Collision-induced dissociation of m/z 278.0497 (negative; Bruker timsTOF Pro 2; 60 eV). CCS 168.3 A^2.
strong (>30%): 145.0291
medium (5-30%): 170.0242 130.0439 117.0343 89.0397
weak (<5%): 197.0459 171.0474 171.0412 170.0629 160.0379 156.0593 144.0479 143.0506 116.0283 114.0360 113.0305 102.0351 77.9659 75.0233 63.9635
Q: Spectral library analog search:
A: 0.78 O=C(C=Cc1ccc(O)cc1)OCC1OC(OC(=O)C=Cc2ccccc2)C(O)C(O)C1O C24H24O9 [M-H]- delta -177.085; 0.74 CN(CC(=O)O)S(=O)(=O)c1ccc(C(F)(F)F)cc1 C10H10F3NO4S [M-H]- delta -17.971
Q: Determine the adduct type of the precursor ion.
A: [M-H]-
Q: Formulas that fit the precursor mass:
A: C7H12F3NO7 (+1.4 ppm), C13H13NO4S (+1.6 ppm), C8H13F4NO3S (+6.3 ppm), C13H10FNO5 (+9.6 ppm); 34 CHNOPSFCl formulas within 10 ppm
Q: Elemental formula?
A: C13H13NO4S
Q: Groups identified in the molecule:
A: sulfonamide, benzene ring
Q: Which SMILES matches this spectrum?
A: C1(C)(NS(=O)(=O)c2ccc3oc(=O)ccc3c2)CC1
Q: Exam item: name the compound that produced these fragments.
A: N-(1-methylcyclopropyl)-2-oxo-2H-chromene-6-sulfonamide
